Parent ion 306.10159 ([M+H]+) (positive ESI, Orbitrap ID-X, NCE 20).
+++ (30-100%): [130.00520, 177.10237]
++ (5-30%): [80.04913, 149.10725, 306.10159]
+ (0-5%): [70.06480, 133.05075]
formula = C15H16ClN3O2
smiles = O=C(Cn1cccc1)N1CCC(Oc2ccncc2Cl)C1
